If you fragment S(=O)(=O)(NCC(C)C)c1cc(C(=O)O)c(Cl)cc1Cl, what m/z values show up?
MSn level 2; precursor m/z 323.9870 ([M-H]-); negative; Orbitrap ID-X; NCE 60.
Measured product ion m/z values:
63.9619 166 O2S-
64.9697 313 HO2S-
73.0078 199
108.9844 999 C6H2Cl-
122.9874 109
123.9952 215
208.0424 58 C10H10NO2S-
244.0195 472 C10H11ClNO2S-
